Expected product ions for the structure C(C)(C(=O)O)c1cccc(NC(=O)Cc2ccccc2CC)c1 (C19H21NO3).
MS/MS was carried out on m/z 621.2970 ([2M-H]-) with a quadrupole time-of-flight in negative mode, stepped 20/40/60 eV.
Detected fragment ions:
{[119.086 12] C9H11- / [120.082 25] C8H10N- / [145.066 30] C10H9O- / [266.155 100] C18H20NO- / [310.145 31] C19H20NO3-}
